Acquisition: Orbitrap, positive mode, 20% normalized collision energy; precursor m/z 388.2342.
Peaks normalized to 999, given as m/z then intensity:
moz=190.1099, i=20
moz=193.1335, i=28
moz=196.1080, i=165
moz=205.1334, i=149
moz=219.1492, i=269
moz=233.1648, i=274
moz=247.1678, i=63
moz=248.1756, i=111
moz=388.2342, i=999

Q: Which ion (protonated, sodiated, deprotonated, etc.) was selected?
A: [M+H]+
Q: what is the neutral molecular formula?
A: C20H29N5O3
Q: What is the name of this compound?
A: urapidil
Q: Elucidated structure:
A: COc1ccccc1N1CCN(CCCNc2cc(=O)n(C)c(=O)n2C)CC1
